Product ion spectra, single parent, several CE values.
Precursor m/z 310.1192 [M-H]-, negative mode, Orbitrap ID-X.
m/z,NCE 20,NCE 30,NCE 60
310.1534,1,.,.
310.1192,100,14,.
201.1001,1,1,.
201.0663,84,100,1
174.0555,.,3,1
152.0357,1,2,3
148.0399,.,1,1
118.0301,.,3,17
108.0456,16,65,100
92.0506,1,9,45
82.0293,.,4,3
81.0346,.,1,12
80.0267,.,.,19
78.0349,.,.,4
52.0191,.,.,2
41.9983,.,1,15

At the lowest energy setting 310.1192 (C17H16N3O3-) is the base peak; at the highest, 108.0456 (C6H6NO-) is.
- Fragmentation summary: 201.0663 C11H9N2O2-, 118.0301 C7H4NO-, 108.0456 C6H6NO-, 92.0506 C6H6N-, 41.9983 CNO-
- Formula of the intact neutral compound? C17H17N3O3
- Structure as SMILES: c1ccc(C(=O)Nc2ccc(C(=O)NC3CC3)cc2)n(C)c1=O
